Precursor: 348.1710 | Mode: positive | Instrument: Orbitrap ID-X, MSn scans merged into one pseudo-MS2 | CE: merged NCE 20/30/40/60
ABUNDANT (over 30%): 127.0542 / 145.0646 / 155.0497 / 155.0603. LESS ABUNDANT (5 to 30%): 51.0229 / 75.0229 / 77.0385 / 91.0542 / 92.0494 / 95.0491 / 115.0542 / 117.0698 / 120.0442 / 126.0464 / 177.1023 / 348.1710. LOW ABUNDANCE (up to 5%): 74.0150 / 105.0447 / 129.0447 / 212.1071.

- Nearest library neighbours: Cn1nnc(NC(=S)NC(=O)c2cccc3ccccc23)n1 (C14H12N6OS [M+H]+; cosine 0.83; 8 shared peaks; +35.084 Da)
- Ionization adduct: [M+H]+
- Neutral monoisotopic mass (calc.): 347.1634
- Which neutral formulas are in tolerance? C21H21N3O2 (+1.0 ppm), C16H24F3N3S (-1.7 ppm), C9H24F2N7O3P (-2.6 ppm), C13H25N5O4S (+2.9 ppm), C16H21F4N3O (+4.7 ppm); 26 CHNOPSFCl formulas within 5 ppm
- What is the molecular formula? C21H21N3O2
- Fingerprint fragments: 77.0385 = phenyl
- Resolved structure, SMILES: Cc1ccc(C(=O)NCCCNC(=O)c2cccc3ccccc23)cn1
